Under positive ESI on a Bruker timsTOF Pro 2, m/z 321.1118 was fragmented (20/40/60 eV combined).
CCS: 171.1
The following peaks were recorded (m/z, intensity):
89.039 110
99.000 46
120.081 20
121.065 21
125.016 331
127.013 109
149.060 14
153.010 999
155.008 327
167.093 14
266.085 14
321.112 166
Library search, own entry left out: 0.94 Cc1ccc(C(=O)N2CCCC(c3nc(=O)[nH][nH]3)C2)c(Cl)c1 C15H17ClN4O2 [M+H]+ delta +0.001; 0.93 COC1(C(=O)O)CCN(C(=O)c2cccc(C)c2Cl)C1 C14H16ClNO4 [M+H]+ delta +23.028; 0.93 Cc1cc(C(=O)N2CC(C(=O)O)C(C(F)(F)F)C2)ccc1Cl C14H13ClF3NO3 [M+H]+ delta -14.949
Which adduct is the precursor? [M+H]+
Formulas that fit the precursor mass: C15H17ClN4O2 (+1.6 ppm), C12H23ClF2O3S (+6.5 ppm), C12H20F4O3S (-7.5 ppm), C13H16ClF3N4 (+9.3 ppm); 69 CHNOPSFCl formulas within 10 ppm
Suggest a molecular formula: C15H17ClN4O2
Which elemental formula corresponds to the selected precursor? C15H18ClN4O2+
Write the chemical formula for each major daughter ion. 153.010 C8H6ClO+, 125.016 C7H6Cl+, 89.039 C7H5+
Structure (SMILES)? Cc1ccc(C(=O)N2CCCCC2c2nc(=O)[nH][nH]2)c(Cl)c1
